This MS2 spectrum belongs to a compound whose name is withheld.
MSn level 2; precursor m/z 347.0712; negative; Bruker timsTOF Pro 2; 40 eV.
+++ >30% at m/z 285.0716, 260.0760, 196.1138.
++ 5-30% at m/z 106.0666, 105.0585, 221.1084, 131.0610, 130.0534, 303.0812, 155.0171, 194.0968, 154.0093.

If [M-H]- is correct, the neutral compound is 347.0712 + 1.0073 = 348.0785 Da.
Exam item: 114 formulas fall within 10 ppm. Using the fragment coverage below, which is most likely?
C15H14FN4O3P -0.8 ppm, 100%
C9H22ClN4O4PS -0.9 ppm, 97%
C16H16N2O5S +1.4 ppm, 100%
C13H17FN2O6S -1.9 ppm, 98%
C14H18F2N2O2S2 +2.0 ppm, 96%
Equal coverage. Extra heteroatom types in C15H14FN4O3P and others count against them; C16H16N2O5S stands (+1.4 ppm, RDBE 10).
Fragment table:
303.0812 C15H15N2O3S-, loss of carbon dioxide (CO2)
285.0716 C15H13N2O2S-, loss of CH2O3
260.0760 C14H14NO2S-, loss of C2HNO3
155.0171 C7H7O2S-, loss of C9H8N2O3
154.0093 C7H6O2S-, loss of C9H9N2O3
131.0610 C8H7N2-, loss of C8H8O5S
130.0534 C8H6N2-, loss of C8H9O5S
106.0666 C7H8N-, loss of C9H7NO5S
105.0585 C7H7N-, loss of C9H8NO5S
Here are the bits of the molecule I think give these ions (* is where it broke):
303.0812 *c1ccc(S(=O)(=O)Nc2cccc(C)c2C(N)=O)cc1C
260.0760 *c1ccc(S(=O)(=O)Nc2cccc(C)c2*)cc1C
155.0171 *c1ccc(S(*)(=O)=O)cc1C
154.0093 *c1ccc(S(*)(=O)=O)cc1C
In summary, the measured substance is Cc1cc(S(=O)(=O)Nc2cccc(C)c2C(N)=O)ccc1C(=O)O, of composition C16H16N2O5S.
